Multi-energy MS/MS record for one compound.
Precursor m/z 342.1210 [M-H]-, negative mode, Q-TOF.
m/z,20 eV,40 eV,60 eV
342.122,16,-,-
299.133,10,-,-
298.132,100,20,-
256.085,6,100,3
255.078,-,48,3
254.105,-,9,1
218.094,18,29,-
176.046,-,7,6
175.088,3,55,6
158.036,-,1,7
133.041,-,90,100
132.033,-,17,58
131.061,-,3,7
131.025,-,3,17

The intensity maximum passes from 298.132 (C15H16N5O2-) at low energy to 133.041 (C7H5N2O-) at high energy.
{"fragments": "298.132 C15H16N5O2-; 256.085 C12H10N5O2-; 218.094 C11H12N3O2-; 175.088 C10H11N2O-; 133.041 C7H5N2O-; 131.025 C7H3N2O-", "formula": "C16H17N5O4", "name": "2-{3-[2-oxo-3-(propan-2-yl)-2,3-dihydro-1H-1,3-benzodiazole-5-amido]-1H-pyrazol-1-yl}acetic acid", "smiles": "CC(C)n1c(=O)[nH]c2ccc(C(=O)Nc3ccn(CC(=O)O)n3)cc21"}
